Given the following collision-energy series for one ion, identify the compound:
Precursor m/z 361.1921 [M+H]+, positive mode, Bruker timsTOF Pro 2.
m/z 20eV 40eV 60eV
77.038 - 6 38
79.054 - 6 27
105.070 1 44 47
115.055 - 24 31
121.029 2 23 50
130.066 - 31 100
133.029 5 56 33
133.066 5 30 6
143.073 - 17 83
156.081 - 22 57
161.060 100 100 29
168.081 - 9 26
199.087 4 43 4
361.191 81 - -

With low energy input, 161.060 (C10H9O2+) is the prominent product ion; with high energy input, 130.066 (C9H8N+) is.
fragments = 199.087 C12H11N2O+, 168.081 C12H10N+, 161.060 C10H9O2+, 156.081 C11H10N+, 143.073 C10H9N+, 133.066 C9H9O+, 133.029 C8H5O2+, 130.066 C9H8N+
formula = C23H24N2O2
smiles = C=CCOc1ccccc1C(=O)N1CCC(c2c[nH]c3ccccc23)CC1
